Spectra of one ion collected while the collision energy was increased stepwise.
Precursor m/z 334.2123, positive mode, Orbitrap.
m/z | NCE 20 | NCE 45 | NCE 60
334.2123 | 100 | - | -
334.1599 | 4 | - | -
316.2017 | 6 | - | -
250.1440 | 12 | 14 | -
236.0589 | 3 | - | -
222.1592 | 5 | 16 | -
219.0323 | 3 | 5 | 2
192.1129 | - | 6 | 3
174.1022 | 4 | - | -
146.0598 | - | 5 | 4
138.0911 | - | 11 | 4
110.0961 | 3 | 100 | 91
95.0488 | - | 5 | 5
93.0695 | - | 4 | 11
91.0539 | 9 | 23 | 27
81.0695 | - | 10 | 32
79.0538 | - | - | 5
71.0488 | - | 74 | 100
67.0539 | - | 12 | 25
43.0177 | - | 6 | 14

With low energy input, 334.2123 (C18H28N3O3+) is the prominent product ion; with high energy input, 71.0488 (C4H7O+) is.
Question: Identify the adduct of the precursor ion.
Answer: [M+H]+
Question: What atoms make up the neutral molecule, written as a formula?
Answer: C18H27N3O3
Question: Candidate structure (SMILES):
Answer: CC(C)c1noc(C23CCCC2CN(CC2(CC(=O)O)CC2)C3)n1
